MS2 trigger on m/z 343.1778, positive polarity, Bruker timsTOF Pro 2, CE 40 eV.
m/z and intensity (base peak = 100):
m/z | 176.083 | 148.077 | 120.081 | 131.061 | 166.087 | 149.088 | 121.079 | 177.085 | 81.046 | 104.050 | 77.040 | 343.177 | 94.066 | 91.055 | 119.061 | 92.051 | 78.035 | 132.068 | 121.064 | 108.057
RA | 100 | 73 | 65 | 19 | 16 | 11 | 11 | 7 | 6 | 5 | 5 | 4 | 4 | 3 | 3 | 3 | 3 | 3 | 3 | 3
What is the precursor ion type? [M+H]+. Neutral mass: 342.1692. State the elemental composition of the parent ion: C18H23N4O3+. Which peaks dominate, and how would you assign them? 176.083 C9H10N3O+, 166.087 C9H12NO2+, 148.077 C9H10NO+, 131.061 C8H7N2+, 120.081 C8H10N+, 104.050 C7H6N+, 81.046 C4H5N2+, 77.040 C6H5+. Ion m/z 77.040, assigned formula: C6H5+. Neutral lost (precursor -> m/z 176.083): C9H13NO2. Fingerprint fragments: 77.040 = phenyl. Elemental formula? C18H22N4O3. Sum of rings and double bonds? 10. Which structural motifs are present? amide, methoxy, aniline nitrogen, benzene ring, pyrrolidine. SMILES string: COc1ccc(N(C)C(=O)c2ccc(N3CCCC3)nn2)cc1OC.
